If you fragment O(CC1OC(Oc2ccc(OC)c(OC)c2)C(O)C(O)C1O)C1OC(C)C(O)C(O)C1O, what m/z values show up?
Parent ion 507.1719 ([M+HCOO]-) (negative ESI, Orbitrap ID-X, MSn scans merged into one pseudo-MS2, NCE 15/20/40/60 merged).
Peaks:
{"ms2": {"307.102": [999, "C12H19O9-"], "59.014": [648, "C2H3O2-"], "163.061": [505, "C6H11O5-"], "71.014": [288, "C3H3O2-"], "103.040": [250, "C4H7O3-"], "125.024": [244, "C6H5O3-"], "101.024": [234, "C4H5O3-"], "89.024": [185, "C3H5O3-"], "138.032": [170, "C7H6O3-"], "119.035": [114, "C4H7O4-"], "44.998": [113, "CHO2-"], "73.029": [112, "C3H5O2-"], "123.009": [101, "C6H3O3-"], "85.029": [98, "C4H5O2-"], "461.165": [97, "C20H29O12-"], "145.050": [77, "C6H9O4-"], "247.081": [65, "C10H15O7-"], "507.170": 60, "55.019": [50, "C3H3O-"]}}
